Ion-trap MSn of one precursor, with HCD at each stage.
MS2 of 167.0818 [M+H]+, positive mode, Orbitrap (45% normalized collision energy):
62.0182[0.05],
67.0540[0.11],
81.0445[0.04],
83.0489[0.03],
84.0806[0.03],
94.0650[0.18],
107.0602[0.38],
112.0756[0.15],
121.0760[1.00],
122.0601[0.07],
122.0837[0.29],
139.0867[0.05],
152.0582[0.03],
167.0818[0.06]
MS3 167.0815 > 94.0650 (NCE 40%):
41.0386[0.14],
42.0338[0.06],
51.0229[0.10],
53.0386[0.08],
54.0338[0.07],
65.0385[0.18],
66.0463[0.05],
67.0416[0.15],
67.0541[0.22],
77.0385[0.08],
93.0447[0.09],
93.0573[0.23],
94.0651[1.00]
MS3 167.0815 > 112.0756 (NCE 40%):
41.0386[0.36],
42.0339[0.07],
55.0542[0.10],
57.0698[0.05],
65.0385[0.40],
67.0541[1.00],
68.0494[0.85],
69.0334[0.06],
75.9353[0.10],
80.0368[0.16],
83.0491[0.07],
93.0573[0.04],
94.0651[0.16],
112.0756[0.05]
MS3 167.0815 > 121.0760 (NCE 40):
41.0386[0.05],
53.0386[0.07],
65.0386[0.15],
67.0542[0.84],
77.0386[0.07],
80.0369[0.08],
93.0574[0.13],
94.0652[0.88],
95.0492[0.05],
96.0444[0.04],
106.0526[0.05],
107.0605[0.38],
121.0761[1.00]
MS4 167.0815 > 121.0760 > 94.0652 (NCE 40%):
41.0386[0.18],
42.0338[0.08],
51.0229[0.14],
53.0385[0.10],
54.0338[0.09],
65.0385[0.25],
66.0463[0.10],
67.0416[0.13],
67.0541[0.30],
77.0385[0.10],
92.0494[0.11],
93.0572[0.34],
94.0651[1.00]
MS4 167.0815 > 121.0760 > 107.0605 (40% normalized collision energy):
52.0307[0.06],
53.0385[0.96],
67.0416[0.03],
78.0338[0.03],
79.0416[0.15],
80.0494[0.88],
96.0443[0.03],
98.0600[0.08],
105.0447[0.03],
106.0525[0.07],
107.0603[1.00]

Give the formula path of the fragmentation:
C8H11N2O2+ -(C2HNO)-> C6H10NO+
C8H11N2O2+ -(CH2O2)-> C7H9N2+ -(CHN)-> C6H8N+
C8H11N2O2+ -(CH2O2)-> C7H9N2+ -(CH2)-> C6H7N2+
Q: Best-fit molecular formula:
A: C8H10N2O2
Q: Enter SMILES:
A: CC(C)(C(=O)O)c1cncnc1
